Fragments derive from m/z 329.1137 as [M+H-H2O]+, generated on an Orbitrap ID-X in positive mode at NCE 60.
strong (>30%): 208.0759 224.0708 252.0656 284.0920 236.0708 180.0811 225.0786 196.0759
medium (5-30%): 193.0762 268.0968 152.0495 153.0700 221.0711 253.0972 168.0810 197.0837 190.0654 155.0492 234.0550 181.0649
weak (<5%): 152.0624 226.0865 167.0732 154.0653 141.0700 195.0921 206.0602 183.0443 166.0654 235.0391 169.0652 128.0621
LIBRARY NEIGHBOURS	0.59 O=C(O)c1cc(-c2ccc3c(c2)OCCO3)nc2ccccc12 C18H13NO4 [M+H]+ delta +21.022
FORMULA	C17H18N2O6
CLASS	Organoheterocyclic compounds > Pyridines and derivatives > Hydropyridines
GROUPS	ester; methoxy; nitro; benzene ring
SMILES	COC(=O)C1=C(C)NC(C)=C(C(=O)OC)C1c1ccccc1[N+](=O)[O-]
NAME	nifedipine
